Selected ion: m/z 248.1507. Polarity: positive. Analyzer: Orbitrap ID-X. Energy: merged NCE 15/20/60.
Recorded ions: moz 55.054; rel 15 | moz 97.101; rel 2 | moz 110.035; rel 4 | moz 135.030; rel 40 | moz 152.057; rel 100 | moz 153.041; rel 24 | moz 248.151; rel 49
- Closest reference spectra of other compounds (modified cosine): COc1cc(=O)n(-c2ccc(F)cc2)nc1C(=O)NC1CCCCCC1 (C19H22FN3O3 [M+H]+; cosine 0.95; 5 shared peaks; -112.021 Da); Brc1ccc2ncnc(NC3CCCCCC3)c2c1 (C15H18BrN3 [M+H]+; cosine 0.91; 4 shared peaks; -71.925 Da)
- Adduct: [M+H]+
- Possible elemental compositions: C12H17N5O (+0.5 ppm), C12H25NS2 (+2.4 ppm), C9H18FN5O2 (-4.2 ppm)
- Predicted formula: C12H17N5O
- Deduced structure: Nc1nc(OCC2CCCCC2)c2[nH]cnc2n1
